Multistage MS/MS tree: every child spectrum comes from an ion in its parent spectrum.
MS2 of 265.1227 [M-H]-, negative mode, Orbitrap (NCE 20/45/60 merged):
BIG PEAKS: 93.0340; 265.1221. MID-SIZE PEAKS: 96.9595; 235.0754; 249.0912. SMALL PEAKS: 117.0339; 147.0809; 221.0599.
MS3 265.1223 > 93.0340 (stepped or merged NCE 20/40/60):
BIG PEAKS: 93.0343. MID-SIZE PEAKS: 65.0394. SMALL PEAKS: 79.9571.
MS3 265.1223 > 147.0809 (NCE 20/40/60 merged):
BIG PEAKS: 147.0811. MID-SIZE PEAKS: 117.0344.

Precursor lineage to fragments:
C18H17O2- -(C12H12O)-> C6H5O-
{"formula": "C18H18O2", "class": "Phenylpropanoids and polyketides > Stilbenes", "smiles": "CC=C(C(=CC)c1ccc(O)cc1)c1ccc(O)cc1", "name": "dienestrol"}
